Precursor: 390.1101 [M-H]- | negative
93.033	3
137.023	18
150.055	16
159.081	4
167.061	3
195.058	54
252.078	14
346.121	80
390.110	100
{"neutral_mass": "391.1187", "formula": "C20H22ClNO5", "groups": "carboxylic acid; amide; benzene ring; furan; aryl chloride", "smiles": "Cc1oc(CN(C)C(=O)C2(c3ccc(Cl)cc3)CCOCC2)cc1C(=O)O", "instrument": "Bruker timsTOF Pro 2", "collision_energy": "20 eV", "ccs": "205.7"}
